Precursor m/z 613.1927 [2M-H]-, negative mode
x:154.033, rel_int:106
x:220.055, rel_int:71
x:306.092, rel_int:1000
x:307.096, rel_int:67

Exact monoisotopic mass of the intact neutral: 307.0991
Which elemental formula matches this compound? C14H17N3O3S
Main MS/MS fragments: 306.092 C14H16N3O3S-, 220.055 C10H10N3OS-, 154.033 C7H8NOS-
2D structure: CC(C(=O)Nc1ccn(C(C)(C)C(=O)O)n1)c1cccs1
Instrument: Bruker timsTOF Pro 2
Which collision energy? 20/40/60 eV combined
Collision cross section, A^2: 243.9
